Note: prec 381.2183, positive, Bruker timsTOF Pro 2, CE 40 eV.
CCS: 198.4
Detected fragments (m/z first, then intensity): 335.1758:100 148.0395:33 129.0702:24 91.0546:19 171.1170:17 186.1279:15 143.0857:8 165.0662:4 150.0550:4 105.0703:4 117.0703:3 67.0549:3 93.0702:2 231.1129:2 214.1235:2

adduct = [M+H]+
formula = C23H28N2O3
fragments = 335.1758 C21H23N2O2+, 171.1170 C13H15+, 148.0395 C8H6NO2+, 129.0702 C10H9+, 91.0546 C7H7+
neutral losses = C2H6O (ethanol) to 335.1758
diagnostic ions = 91.0546 = benzyl/tropylium
smiles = C(=O)(c1c(C)[nH]c(C(=O)OCC)c1C)N1C2CCC1CC(c1ccccc1)C2
